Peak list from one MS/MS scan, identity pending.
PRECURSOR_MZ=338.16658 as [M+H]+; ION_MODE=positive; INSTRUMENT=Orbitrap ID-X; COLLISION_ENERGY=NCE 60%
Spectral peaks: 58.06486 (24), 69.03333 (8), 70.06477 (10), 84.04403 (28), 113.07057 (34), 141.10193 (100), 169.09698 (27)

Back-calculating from [M+H]+, 338.16658 - 1.0073 yields a neutral mass of 337.1593 Da.
Mass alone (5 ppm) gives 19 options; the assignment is C17H21F2N3O2, error -2.6 ppm, RDBE 8.
Peak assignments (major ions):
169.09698 C8H13N2O2+, loss of C9H9F2N
141.10193 C7H13N2O+, loss of C10H9F2NO
113.07057 C5H9N2O+, loss of C12H13F2NO
84.04403 C4H6NO+, loss of C13H16F2N2O
70.06477 C4H8N+, loss of C13H14F2N2O2
69.03333 C4H5O+, loss of C13H17F2N3O
58.06486 C3H8N+, loss of C14H14F2N2O2
Fragment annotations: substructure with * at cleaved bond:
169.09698 *CCCN1C(=O)NC(C)(C)C1=O
69.03333 *C(=O)C(*)(C)C
58.06486 *NC(*)(C)C
Final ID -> CC1(C)NC(=O)N(CCCN2CCCc3cc(F)cc(F)c32)C1=O | C17H21F2N3O2
